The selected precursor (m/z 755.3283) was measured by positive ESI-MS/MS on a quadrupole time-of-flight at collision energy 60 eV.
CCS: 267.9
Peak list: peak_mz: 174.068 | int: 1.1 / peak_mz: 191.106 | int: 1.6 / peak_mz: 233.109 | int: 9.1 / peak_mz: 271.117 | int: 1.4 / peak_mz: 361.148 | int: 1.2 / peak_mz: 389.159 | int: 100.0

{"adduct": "[2M+Na]+", "formula": "C20H22N4O3", "precursor_ion": "C40H44N8NaO6+", "fragments": "389.159 C20H22N4NaO3+", "rdbe": "12", "smiles": "COc1ccc(C2CCCN2C(=O)Cn2nnc3ccccc32)c(OC)c1"}
